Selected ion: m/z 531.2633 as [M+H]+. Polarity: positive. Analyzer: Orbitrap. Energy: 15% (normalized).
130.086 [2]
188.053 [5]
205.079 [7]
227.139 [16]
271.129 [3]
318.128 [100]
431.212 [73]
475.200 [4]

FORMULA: C27H38N4O5S
NEUTRAL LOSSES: C4H8 (butene) to 475.200; C5H8O2 (a Boc group, as isobutene + CO2) to 431.212
GROUPS: amide, alcohol, carbamate, benzene ring, pyrrolidine, thiazole
SMILES: Cc1ncsc1-c1ccc(CNC(=O)C2CC(O)CN2C(=O)C(NC(=O)OC(C)(C)C)C(C)(C)C)cc1
NAME: (S,R,S)-AHPC-Boc
